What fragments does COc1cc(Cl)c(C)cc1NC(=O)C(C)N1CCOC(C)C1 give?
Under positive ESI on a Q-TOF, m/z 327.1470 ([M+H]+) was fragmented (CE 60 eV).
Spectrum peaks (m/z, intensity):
mass;Abund
70.0652;0.170
72.0812;0.027
82.0653;0.056
84.0810;0.140
98.0601;0.021
98.0966;0.162
99.0680;0.024
100.0759;0.034
100.1123;0.025
110.0969;0.046
113.0839;0.061
128.1076;1.000
157.0299;0.021
168.0218;0.021
CCS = 183.5
